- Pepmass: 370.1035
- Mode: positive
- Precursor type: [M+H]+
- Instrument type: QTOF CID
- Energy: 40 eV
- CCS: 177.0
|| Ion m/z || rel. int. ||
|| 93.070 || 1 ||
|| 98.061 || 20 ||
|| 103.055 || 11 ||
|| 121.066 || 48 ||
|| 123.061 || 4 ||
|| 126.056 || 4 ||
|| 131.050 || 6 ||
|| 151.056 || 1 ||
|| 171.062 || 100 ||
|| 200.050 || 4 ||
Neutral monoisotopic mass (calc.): 369.0959
What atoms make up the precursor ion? C16H18F2N3O3S+
Which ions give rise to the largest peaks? 171.062 C9H9F2O+; 98.061 C5H8NO+
Annotate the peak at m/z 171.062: C9H9F2O+
Seeing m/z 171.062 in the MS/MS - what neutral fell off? C7H9N3O2S
Which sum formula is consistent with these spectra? C16H17F2N3O3S
What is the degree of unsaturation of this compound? 9
Can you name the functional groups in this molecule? lactam; thioether; benzene ring
Compound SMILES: CC(Sc1nnc(CN2CCCC2=O)o1)c1ccc(OC(F)F)cc1
Name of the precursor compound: 1-{[5-({1-[4-(difluoromethoxy)phenyl]ethyl}sulfanyl)-1,3,4-oxadiazol-2-yl]methyl}pyrrolidin-2-one
